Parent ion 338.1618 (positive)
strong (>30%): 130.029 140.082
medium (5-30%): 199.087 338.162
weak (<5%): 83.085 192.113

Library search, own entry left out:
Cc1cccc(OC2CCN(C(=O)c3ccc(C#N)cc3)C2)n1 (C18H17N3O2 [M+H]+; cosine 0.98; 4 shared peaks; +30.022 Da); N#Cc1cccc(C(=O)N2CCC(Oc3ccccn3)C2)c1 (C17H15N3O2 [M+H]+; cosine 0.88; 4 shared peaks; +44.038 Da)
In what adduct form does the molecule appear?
[M+H]+
If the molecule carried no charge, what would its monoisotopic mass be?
337.1539
Which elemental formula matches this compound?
C18H19N5O2
Major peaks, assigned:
199.087 C12H11N2O+; 192.113 C10H14N3O+; 140.082 C6H10N3O+; 130.029 C8H4NO+
Precursor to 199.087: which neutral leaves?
C6H9N3O
Which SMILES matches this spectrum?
CN(C)c1ccc(OC2CCN(C(=O)c3cccc(C#N)c3)C2)nn1
MS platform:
Orbitrap ID-X
CE:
NCE 30%
